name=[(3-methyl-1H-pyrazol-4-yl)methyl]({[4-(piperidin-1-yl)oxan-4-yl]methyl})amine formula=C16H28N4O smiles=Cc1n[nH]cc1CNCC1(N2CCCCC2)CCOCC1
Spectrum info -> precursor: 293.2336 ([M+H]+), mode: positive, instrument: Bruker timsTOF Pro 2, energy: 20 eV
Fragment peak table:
86.0972 12 C5H12N+
95.0611 46 C5H7N2+
97.0653 3 C6H9O+
114.0921 7 C6H12NO+
179.1184 5 C10H15N2O+
182.1547 100 C11H20NO+
199.1813 4 C11H23N2O+
208.1451 23 C11H18N3O+
293.2342 31 C16H29N4O+
